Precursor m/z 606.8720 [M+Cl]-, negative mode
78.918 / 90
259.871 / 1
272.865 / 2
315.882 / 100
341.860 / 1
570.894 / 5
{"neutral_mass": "571.9031", "formula": "C16H8Br2F6N6O", "fragments": "570.894 C16H7Br2F6N6O-; 315.882 C7H4Br2N5-; 78.918 Br-", "class": "Azoles / Tetrazoles", "smiles": "O=C(Nc1cc(C(F)(F)F)cc(C(F)(F)F)c1)Nc1c(Br)cc(Br)cc1-c1nn[nH]n1", "instrument": "Orbitrap ID-X", "collision_energy": "NCE 15/20/60 merged"}
